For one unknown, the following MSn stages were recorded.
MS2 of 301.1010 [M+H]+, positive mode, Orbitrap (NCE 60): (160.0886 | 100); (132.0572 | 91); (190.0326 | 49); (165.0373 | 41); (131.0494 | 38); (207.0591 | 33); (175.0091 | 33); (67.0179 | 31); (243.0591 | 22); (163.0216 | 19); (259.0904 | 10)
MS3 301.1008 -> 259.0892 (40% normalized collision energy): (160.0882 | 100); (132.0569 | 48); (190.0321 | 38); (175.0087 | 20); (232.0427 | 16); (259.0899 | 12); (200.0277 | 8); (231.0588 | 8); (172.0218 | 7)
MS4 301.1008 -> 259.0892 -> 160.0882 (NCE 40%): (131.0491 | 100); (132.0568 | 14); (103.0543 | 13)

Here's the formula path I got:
C16H17N2O2S+ -(C2H2O)-> C14H15N2OS+
FORMULA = C16H16N2O2S
SMILES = CCOc1ccc(-c2c(C)sc3nc(=O)cc(C)n23)cc1
